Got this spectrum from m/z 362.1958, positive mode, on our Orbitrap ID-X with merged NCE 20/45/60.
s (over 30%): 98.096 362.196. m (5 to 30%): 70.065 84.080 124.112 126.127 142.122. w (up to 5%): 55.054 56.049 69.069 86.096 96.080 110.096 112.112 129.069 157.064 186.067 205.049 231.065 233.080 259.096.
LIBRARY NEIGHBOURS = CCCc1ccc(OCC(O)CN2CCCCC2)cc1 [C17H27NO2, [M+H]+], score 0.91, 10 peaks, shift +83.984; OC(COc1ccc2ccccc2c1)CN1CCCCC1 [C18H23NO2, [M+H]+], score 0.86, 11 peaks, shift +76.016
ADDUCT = [M+H]+
NEUTRAL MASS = 361.1889
FORMULA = C20H27NO5
PRECURSOR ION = C20H28NO5+
FRAGMENTS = 142.122 C8H16NO+, 98.096 C6H12N+, 84.080 C5H10N+
SMILES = CCOC(=O)c1oc2cccc(OCC(O)CN3CCCCC3)c2c1C
